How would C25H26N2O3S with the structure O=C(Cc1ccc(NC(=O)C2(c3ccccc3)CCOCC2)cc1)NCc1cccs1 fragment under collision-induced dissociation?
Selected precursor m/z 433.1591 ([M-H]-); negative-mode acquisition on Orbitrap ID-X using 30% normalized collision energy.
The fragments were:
abundant: 132.0444 [C8H6NO-], 271.0526. less abundant: 159.0802 [C11H11O-], 433.1567 [C25H25N2O3S-]. low abundance: 161.0959 [C11H13O-], 145.0647 [C10H9O-], 115.0544 [C9H7-].
